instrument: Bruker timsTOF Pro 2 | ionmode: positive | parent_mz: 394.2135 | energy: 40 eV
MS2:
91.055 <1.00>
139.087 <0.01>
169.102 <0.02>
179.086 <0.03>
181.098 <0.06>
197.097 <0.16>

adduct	[M+H]+
formula	C23H27N3O3
smiles	COc1ccccc1C(NC(=O)N1CCC2(CC1)CNC(=O)C2)c1ccccc1
name	N-[(2-methoxyphenyl)(phenyl)methyl]-3-oxo-2,8-diazaspiro[4.5]decane-8-carboxamide
